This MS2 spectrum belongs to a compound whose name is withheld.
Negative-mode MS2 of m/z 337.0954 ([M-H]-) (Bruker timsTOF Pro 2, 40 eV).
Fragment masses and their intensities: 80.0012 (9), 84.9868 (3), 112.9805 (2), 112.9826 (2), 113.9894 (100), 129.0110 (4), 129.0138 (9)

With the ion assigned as [M-H]-, the free molecule has mass 337.0954 + 1.0073 = 338.1027.
Formula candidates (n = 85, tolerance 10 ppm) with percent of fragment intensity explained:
C12H17F3N4O2S +0.7 ppm, 100%
C10H14N10O2S +1.4 ppm, 100%
C7H18ClF3N8S +3.3 ppm, 100%
C9H19ClN8O2S -4.0 ppm, 100%
Spectrum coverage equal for C12H17F3N4O2S and C10H14N10O2S. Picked C12H17F3N4O2S, +0.7 ppm, RDBE 5.
Peak-by-peak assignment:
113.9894 C3H2N2OS-, loss of C9H14F3N2O
84.9868 C2HN2S-, loss of C10H15F3N2O2
All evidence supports C12H17F3N4O2S with the connectivity COc1cnc(NC(=O)NCC2CCN(CC(F)(F)F)C2)s1.
Other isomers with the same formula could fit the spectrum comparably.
